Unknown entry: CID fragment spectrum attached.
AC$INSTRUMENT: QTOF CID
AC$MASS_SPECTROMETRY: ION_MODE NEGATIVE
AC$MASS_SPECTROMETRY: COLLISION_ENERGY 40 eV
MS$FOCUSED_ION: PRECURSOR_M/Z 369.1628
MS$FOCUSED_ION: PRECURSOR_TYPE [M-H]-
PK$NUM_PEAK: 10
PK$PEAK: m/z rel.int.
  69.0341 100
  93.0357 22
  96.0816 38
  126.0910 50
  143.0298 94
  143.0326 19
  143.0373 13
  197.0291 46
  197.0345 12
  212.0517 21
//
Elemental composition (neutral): C18H24F2N2O4. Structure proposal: CC(NC(=O)N1CCOC2(CCOCC2)C1)c1ccc(OC(F)F)cc1.
